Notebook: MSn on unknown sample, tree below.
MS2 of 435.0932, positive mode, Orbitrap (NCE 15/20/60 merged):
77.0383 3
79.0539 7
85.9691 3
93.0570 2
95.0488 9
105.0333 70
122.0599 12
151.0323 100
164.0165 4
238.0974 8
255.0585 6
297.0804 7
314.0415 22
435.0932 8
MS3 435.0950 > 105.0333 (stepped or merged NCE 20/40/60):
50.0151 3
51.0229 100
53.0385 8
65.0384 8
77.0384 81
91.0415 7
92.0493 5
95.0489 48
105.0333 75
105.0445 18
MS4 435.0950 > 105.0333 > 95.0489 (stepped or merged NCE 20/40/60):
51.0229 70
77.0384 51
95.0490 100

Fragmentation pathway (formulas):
C22H19N4O2S2+ -(C15H14N4OS2)-> C7H5O+
1. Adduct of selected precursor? [M+H]+
2. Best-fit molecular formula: C22H18N4O2S2
3. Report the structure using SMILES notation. O=C(NC(=S)Nc1ccccc1NC(=S)NC(=O)c1ccccc1)c1ccccc1
